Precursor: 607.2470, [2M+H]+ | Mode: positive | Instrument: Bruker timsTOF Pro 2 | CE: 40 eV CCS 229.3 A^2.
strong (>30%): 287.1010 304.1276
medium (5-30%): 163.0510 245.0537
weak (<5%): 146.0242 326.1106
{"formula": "C13H16F3N3O2", "smiles": "CCCN(CC(F)(F)F)C(=O)c1cccc(NC(N)=O)c1"}
